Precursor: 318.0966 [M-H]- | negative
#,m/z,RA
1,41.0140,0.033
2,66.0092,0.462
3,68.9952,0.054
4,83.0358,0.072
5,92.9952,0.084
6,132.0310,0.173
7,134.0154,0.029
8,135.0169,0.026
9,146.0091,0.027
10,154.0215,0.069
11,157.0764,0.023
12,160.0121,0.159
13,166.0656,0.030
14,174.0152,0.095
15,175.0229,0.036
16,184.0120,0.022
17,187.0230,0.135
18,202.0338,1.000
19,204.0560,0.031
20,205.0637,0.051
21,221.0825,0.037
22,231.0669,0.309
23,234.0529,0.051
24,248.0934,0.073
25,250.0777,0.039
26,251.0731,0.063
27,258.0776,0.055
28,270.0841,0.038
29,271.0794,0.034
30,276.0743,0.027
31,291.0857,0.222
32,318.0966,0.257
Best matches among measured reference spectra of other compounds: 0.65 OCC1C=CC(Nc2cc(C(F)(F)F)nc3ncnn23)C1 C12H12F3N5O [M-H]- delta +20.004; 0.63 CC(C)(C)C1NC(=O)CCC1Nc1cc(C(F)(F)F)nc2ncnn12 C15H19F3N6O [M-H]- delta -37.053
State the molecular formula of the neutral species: C15H12F3N5
Which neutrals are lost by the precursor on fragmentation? CHN (hydrogen cyanide) to 291.0857
Compound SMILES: FC(F)(F)c1cc(NCC2Cc3ccccc32)n2ncnc2n1
Instrument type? Orbitrap ID-X
Collision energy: 45% (normalized)
